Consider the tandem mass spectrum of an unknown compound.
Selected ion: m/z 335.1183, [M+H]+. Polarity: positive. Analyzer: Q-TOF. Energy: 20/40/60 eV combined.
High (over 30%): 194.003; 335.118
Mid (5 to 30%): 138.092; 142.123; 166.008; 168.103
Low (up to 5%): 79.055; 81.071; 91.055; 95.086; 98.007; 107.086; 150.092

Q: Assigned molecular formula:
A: C15H18N4O3S
Q: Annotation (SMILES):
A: C1CC2(CCO1)CCN(C(=O)Nc1nnc(-c3ccco3)s1)C2
Q: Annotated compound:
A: N-[5-(furan-2-yl)-1,3,4-thiadiazol-2-yl]-8-oxa-2-azaspiro[4.5]decane-2-carboxamide
